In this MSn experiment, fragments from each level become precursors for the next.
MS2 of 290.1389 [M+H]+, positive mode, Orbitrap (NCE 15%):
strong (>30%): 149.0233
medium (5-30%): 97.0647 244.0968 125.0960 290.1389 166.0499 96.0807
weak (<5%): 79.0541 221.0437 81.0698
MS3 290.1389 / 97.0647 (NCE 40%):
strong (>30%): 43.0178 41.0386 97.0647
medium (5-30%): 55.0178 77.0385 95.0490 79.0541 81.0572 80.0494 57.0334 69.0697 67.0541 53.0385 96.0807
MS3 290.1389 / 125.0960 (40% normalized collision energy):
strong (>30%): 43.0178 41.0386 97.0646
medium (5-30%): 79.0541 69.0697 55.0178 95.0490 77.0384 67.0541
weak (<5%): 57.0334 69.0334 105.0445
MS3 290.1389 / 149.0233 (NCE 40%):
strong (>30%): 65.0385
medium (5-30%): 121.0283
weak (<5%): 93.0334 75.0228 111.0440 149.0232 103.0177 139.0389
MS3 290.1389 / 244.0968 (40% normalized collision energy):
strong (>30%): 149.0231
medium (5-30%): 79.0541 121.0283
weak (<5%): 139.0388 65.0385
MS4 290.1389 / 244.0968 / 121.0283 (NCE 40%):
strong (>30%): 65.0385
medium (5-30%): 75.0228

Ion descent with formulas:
C16H20NO4+, minus C10H11NO3 gives C6H9O+
C16H20NO4+, minus C8H7NO3 gives C8H13O+
C16H20NO4+, minus C8H15NO gives C8H5O3+
C16H20NO4+, minus C2H6O gives C14H14NO3+, minus C7H9NO gives C7H5O2+
FORMULA: C16H19NO4
SMILES: CCOC1CC2(C1)CC2NC(=O)c1cccc(C(=O)O)c1
